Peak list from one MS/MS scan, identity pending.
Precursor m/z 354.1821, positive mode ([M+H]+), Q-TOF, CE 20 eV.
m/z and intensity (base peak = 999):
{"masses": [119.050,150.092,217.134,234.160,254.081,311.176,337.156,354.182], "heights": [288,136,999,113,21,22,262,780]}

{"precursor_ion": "C20H24N3O3+", "formula": "C20H23N3O3", "groups": "amide; secondary amine; benzene ring; pyrrolidine", "smiles": "C1(N(C)C(=O)c2cccc(COc3ccccc3C(N)=O)c2)CCNC1"}
